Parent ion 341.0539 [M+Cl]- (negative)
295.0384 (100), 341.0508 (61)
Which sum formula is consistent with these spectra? C15H15FN2O2S. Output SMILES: O=C(NCCCNC(=O)c1ccccc1F)c1cccs1. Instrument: Orbitrap ID-X. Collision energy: NCE 15.
